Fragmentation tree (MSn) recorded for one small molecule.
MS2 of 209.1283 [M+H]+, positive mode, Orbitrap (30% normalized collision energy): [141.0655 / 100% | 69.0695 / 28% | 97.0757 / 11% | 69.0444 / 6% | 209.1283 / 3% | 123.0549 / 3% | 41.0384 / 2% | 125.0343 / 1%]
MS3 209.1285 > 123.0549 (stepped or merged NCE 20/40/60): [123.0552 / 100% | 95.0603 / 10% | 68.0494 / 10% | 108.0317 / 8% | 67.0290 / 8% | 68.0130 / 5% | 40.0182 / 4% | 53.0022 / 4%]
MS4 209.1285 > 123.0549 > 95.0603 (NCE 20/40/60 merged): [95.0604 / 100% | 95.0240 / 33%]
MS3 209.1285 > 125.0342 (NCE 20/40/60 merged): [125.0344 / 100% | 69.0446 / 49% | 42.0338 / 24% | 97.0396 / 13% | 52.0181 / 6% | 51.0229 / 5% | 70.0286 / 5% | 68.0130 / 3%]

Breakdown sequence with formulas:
C11H17N2O2+ -(C5H10O)-> C6H7N2O+ -(CO)-> C5H7N2+
C11H17N2O2+ -(C6H12)-> C5H5N2O2+
1. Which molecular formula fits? C11H16N2O2
2. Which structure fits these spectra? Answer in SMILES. CCc1c(C(=O)O)cnn1C1CCCC1
3. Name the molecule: 1-cyclopentyl-5-ethyl-1H-pyrazole-4-carboxylic acid
